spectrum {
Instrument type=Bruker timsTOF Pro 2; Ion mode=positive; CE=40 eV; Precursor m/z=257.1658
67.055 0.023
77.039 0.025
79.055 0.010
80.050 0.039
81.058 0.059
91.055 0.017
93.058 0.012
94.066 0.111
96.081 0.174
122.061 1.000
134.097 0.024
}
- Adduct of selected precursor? [M+H]+
- Theoretical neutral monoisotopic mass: 256.1576
- Which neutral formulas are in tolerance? C16H20N2O (+3.7 ppm), C10H22F2N2O3 (-5.2 ppm), C9H17FN8 (+9.8 ppm); 11 CHNOPSFCl formulas within 10 ppm
- Elemental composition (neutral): C16H20N2O
- Structure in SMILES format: CCc1cc(NC(=O)c2ccc(C)n2C)ccc1C
